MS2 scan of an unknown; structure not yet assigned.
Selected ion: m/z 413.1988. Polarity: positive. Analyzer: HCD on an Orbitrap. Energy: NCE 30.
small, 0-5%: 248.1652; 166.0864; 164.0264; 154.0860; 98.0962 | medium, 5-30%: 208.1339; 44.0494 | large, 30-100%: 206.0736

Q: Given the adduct [M+H]+, what is the neutral mass? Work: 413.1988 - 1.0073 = 412.1915 Da.
Formula: C24H29ClN2O2, -0.6 ppm, RDBE 11 (one of 54 candidates at 5 ppm).
Working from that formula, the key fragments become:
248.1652 C15H22NO2+, loss of C9H8ClN
208.1339 C12H18NO2+, loss of C12H12ClN
206.0736 C12H13ClN+, loss of C12H17NO2
164.0264 C9H7ClN+, loss of C15H23NO2
44.0494 C2H6N+, loss of C22H24ClNO2
Structural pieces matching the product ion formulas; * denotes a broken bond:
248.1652 *C(C)(C)NCCOc1ccccc1OCC1CC1
208.1339 *NCCOc1ccccc1OCC1CC1
206.0736 *C(C)(C)Cc1c[nH]c2ccc(Cl)cc12
164.0264 *Cc1c[nH]c2ccc(Cl)cc12
Formula C24H29ClN2O2 - structure CC(C)(Cc1c[nH]c2ccc(Cl)cc12)NCCOc1ccccc1OCC1CC1.
